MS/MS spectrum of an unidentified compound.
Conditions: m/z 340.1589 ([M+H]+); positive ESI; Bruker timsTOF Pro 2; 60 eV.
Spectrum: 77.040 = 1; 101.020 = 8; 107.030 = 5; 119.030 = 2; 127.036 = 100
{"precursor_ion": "C15H20F2N5O2+", "fragments": "127.036 C7H5F2+", "formula": "C15H19F2N5O2", "rdbe": "8", "smiles": "COCC1(C)CN(c2nnnn2Cc2ccc(F)c(F)c2)CCO1"}
